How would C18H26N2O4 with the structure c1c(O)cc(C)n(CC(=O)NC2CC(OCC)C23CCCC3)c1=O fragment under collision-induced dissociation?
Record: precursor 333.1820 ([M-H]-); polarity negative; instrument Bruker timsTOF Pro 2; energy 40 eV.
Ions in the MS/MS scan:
164.0351 100 C8H6NO3-
138.0561 46 C7H8NO2-
96.0446 36 C5H6NO-
124.0403 26 C6H6NO2-
136.0399 25 C7H6NO2-
333.1814 23 C18H25N2O4-
94.0653 15 C6H8N-
120.0447 13 C7H6NO-
Ion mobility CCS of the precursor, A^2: 195.1
